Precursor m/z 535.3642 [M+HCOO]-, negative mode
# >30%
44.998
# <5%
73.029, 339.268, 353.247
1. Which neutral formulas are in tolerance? C30H50O5 (+0.4 ppm), C24H43FN10 (+0.8 ppm), C28H52F2O2S (+0.8 ppm), C31H54S2 (-1.4 ppm), C21H44F2N10O (-1.6 ppm); 18 CHNOPSFCl formulas within 5 ppm
2. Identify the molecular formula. C30H50O5
3. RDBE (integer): 6
4. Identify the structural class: Lipids and lipid-like molecules > Prenol lipids
5. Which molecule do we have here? Alisol A
6. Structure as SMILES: CC(CC(O)C(O)C(C)(C)O)C1=C2CC(O)C3C4(C)CCC(=O)C(C)(C)C4CCC3(C)C2(C)CC1
7. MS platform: Orbitrap ID-X
8. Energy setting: NCE 60
